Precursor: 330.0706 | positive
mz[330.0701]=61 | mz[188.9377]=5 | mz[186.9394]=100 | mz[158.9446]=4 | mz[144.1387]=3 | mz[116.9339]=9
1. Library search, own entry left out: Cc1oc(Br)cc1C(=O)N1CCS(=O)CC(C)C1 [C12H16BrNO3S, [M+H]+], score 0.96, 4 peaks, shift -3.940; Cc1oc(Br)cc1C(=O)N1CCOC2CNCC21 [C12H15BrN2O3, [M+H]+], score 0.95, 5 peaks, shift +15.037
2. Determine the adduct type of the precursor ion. [M+H]+
3. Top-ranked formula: C14H20BrNO3
4. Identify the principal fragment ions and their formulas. 186.9394 C6H4BrO2+; 158.9446 C5H4BrO+; 116.9339 C3H2Br+
5. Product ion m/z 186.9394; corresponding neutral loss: C8H17NO
6. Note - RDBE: 5
7. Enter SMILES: c1(C)oc(Br)cc1C(=O)N1CCCC(CCO)CC1
8. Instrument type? Bruker timsTOF Pro 2
9. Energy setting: 20/40/60 eV combined
10. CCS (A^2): 166.8
